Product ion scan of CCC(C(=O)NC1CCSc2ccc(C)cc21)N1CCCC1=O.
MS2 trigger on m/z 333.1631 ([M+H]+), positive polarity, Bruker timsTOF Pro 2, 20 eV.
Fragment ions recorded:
[
(163.0581 100) (C10H11S+)
(154.0867 21) (C8H12NO2+)
(126.0917 18) (C7H12NO+)
(171.1136 7) (C8H15N2O2+)
(165.0543 6)
(130.0772 3) (C10H10+)
]
